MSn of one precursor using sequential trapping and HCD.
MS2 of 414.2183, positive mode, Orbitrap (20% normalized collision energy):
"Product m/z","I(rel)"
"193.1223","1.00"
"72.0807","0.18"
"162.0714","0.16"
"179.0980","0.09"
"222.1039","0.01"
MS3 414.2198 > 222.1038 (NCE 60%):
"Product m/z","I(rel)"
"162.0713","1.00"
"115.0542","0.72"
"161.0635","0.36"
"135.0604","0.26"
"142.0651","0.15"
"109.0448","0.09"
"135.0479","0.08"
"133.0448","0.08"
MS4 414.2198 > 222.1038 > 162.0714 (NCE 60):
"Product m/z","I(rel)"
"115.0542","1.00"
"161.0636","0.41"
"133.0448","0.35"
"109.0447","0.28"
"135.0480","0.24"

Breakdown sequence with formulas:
C23H29FN3O3+ -(C12H16O2)-> C11H13FN3O+ -(CH4N2O)-> C10H9FN+
ADDUCT	[M+H]+
FORMULA	C23H28FN3O3
SMILES	COc1ccc(C(NC(=O)NCCc2c[nH]c3ccc(F)cc23)C(C)C)cc1OC
